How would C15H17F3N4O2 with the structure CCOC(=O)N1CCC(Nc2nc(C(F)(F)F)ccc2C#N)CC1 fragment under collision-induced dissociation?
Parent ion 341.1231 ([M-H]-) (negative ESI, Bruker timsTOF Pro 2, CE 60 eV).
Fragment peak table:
[116.024, 20] [C6H2N3-], [167.042, 15] [C8H5F2N2-], [185.035, 10], [186.028, 100] [C7H3F3N3-]
[192.037, 9] [C9H4F2N3-], [212.044, 11] [C9H5F3N3-], [220.069, 10] [C11H8F2N3-], [269.103, 12]
